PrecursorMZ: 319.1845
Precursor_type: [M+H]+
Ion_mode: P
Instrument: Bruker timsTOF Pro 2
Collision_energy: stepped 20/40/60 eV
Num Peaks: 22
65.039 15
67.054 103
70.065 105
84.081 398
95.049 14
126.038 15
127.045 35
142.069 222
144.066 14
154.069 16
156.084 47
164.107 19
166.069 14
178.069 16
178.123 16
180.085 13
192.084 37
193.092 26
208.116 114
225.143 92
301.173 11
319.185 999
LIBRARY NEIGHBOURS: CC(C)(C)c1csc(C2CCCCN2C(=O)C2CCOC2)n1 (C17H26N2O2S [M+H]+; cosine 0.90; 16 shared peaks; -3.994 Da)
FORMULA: C18H26N2OS
FRAGMENTS: 208.116 C12H18NS+, 142.069 C7H12NS+, 84.081 C5H10N+, 70.065 C4H8N+, 67.054 C5H7+
DIAGNOSTIC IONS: 84.081 = tetrahydropyridinium (piperidine type)
RDBE: 7
SMILES: CC(C)(C)c1csc(C2CCCCN2C(=O)C2CC=CC2)n1
